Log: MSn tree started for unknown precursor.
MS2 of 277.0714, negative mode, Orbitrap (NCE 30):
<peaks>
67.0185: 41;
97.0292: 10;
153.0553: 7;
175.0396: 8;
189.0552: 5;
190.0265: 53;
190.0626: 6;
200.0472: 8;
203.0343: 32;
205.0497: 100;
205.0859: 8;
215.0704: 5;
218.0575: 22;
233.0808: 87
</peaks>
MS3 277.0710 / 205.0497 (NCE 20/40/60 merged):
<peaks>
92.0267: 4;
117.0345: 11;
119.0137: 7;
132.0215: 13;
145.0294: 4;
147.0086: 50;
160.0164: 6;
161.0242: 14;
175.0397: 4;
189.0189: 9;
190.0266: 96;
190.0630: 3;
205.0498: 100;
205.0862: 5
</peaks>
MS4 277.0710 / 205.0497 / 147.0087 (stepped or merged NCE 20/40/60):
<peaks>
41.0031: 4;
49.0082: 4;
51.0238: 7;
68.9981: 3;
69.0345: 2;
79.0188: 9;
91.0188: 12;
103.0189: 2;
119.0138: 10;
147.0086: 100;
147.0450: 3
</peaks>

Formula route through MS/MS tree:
C14H13O6-, minus C3H4O2 gives C11H9O4-, minus C3H6O gives C8H3O3-
ADDUCT: [M-H]-
FORMULA: C14H14O6
CLASS: Benzopyrans / 1-benzopyrans
SMILES: COc1cc(OC)c2c(=O)cc(CCC(=O)O)oc2c1
